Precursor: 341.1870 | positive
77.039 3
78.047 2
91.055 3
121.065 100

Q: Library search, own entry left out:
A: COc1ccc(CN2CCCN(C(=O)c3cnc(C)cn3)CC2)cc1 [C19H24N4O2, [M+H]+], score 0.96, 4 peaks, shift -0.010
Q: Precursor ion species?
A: [M+H]+
Q: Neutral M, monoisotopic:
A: 340.1787
Q: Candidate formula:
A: C20H24N2O3
Q: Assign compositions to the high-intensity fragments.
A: 121.065 C8H9O+
Q: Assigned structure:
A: COc1ccc(CN2CCN(C(=O)C3CC3c3ccco3)CC2)cc1
Q: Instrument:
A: Bruker timsTOF Pro 2
Q: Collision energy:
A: 40 eV
Q: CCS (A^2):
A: 188.4
